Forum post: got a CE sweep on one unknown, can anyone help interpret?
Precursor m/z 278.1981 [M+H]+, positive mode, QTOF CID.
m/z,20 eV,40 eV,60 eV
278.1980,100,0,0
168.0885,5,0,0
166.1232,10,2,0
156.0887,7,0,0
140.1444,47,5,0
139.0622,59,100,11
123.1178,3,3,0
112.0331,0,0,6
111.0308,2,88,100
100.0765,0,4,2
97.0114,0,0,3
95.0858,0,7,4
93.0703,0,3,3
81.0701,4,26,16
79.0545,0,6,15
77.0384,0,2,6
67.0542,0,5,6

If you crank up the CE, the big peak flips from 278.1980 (C14H24N5O+) to 111.0308 (C3H3N4O+).
formula	C14H23N5O
smiles	CCn1cc(NC(=O)N2CCC(C)C3(CCC3)C2)nn1
name	N-(1-ethyl-1H-1,2,3-triazol-4-yl)-9-methyl-6-azaspiro[3.5]nonane-6-carboxamide
